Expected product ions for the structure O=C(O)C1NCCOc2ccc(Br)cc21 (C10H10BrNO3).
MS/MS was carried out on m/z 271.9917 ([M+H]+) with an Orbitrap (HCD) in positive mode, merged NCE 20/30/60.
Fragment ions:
44.0493 159 C2H6N+
118.0411 57 C8H6O+
118.0649 22 C8H8N+
120.0567 70 C8H8O+
146.0598 110 C9H8NO+
208.9597 60 C9H6BrO+
225.9861 999 C9H9BrNO+
271.9916 269 C10H11BrNO3+
